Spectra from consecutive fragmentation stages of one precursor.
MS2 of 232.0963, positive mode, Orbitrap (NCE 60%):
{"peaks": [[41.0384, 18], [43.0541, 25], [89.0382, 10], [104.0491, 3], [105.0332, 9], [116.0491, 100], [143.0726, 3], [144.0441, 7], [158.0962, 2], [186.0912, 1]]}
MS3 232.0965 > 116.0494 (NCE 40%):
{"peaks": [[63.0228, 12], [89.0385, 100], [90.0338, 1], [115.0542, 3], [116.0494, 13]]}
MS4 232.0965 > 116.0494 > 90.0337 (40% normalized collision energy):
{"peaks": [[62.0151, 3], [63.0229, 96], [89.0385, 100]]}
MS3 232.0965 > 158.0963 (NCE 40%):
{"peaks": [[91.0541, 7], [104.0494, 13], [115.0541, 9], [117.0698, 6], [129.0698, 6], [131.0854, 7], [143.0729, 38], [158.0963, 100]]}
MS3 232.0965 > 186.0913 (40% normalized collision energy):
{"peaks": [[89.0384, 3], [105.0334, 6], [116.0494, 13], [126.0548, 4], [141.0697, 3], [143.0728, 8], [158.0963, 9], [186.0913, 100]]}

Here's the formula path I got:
C13H14NO3+ -(C5H8O3)-> C8H6N+ -(C2H2)-> C6H4N+
C13H14NO3+ -(C2H2O3)-> C11H12N+
C13H14NO3+ -(CH2O2)-> C12H12NO+
adduct	[M+H]+
formula	C13H13NO3
name	2-phenyl-5-(propan-2-yl)-1,3-oxazole-4-carboxylic acid
smiles	CC(C)c1oc(-c2ccccc2)nc1C(=O)O
